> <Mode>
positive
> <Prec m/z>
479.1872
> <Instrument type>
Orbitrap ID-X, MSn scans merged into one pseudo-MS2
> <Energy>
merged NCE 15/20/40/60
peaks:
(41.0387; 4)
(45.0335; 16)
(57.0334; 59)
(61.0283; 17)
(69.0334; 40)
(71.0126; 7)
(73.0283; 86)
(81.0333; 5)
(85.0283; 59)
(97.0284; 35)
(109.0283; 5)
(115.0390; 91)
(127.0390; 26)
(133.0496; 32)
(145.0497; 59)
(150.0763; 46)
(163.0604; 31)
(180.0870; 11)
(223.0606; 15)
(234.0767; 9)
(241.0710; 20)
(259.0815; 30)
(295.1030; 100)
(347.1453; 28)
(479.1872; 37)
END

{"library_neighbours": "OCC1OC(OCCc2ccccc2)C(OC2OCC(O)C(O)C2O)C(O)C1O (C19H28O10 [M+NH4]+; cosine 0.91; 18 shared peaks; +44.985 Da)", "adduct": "[M+NH4]+", "neutral_mass": "461.1533", "formula": "C19H27NO12", "precursor_ion": "C19H31N2O12+", "class": "Carbohydrates and carbohydrate conjugates", "np_class": "Shikimates and Phenylpropanoids / Phenylethanoids (C6-C2)", "smiles": "O=[N+]([O-])CCc1ccc(OC2OC(COC3OCC(O)C(O)C3O)C(O)C(O)C2O)cc1", "name": "Thalictricoside", "main_genus": "Sagittaria"}
